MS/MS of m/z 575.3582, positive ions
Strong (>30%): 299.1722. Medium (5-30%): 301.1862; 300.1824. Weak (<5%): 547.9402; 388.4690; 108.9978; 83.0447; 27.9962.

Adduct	[2M+Na]+
Formula	C16H24N2O2
Precursor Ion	C32H48N4NaO4+
Smiles	CC1CC(N)CCN1C(=O)COCCc1ccccc1
Name	1-(4-amino-2-methylpiperidin-1-yl)-2-(2-phenylethoxy)ethan-1-one
Instrument	Bruker timsTOF Pro 2
Collision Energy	40 eV
Ccs	239.1
